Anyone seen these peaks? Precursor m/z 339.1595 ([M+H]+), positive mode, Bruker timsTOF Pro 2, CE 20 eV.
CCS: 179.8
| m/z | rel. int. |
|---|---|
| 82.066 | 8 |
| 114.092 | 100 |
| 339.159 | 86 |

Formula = C16H23ClN4O2
Smiles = COC1CC(C(=O)N2CCN(c3ccc(Cl)cn3)CC2)N(C)C1
Name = 1-(5-chloropyridin-2-yl)-4-[(2S,4S)-4-methoxy-1-methylpyrrolidine-2-carbonyl]piperazine
